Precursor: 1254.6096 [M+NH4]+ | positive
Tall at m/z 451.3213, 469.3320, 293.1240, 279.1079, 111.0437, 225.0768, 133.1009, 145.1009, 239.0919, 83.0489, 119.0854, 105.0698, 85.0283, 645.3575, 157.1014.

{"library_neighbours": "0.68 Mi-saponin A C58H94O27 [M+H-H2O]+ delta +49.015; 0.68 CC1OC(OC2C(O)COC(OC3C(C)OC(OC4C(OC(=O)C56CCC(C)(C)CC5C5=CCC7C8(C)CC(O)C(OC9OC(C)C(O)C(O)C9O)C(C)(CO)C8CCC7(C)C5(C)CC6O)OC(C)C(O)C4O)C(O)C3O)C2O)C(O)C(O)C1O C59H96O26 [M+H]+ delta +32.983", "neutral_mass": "1236.5775", "formula": "C58H92O28", "fragments": "293.1240 C12H21O8+; 279.1079 C11H19O8+; 111.0437 C6H7O2+", "smiles": "CC1OC(OC2C(O)COC(OC3C(C)OC(OC4C(OC(=O)C56CCC(C)(C)CC5C5=CCC7C8(C)CC(O)C(OC9OC(C(=O)O)C(O)C(O)C9O)C(C)(CO)C8C(O)CC7(C)C5(C)CC6)OCC(O)C4O)C(O)C3O)C2O)C(O)C(O)C1O", "name": "Butyroside C", "main_genus": "Mimusops", "instrument": "Orbitrap ID-X", "collision_energy": "stepped or merged NCE 15/20/60"}
